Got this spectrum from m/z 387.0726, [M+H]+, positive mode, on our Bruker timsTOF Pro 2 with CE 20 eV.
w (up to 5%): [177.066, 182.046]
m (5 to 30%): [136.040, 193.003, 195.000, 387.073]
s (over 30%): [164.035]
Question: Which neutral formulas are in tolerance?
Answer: C16H15FO10 (+1.0 ppm), C17H14ClF3N2O3 (+2.1 ppm), C11H16ClF5N2O5 (-3.8 ppm), C10H17ClF2N8S2 (-5.4 ppm), C14H15ClN4O7 (+6.2 ppm); 206 CHNOPSFCl formulas within 10 ppm
Question: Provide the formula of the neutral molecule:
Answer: C17H14ClF3N2O3
Question: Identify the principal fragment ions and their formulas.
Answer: 193.003 C8H5ClF3+; 164.035 C8H6NO3+; 136.040 C7H6NO2+
Question: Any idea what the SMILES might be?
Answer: CN(C(=O)c1ccc2c(n1)OCCO2)C(c1ccc(Cl)cc1)C(F)(F)F
